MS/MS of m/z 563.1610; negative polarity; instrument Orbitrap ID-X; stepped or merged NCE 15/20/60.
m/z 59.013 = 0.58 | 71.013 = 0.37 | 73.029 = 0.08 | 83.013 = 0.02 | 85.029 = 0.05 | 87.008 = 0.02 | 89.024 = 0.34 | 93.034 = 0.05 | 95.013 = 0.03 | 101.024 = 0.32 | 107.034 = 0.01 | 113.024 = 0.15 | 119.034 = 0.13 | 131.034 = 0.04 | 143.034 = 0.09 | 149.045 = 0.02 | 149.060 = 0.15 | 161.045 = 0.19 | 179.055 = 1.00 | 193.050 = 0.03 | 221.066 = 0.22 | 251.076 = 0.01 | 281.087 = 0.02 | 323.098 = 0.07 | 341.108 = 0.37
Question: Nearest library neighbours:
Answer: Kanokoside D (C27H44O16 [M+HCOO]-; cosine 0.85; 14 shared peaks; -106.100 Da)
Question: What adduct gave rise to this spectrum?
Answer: [M+HCOO]-
Question: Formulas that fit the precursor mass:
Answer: C14H25F3N10O6S (-0.7 ppm), C22H30O14 (-1.5 ppm), C20H36Cl2F4O4S (-3.8 ppm); 247 CHNOPSFCl formulas within 5 ppm
Question: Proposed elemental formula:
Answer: C22H30O14
Question: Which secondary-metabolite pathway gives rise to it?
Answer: Terpenoids; Monoterpenoids
Question: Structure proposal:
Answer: OC1C(OCC2OC(OC3OC=C4C(=O)OCC=C4C3C=C)C(O)C(O)C2O)OC(CO)C(O)C1O
Question: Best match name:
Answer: 6'-O-beta-D-Glucosylgentiopicroside
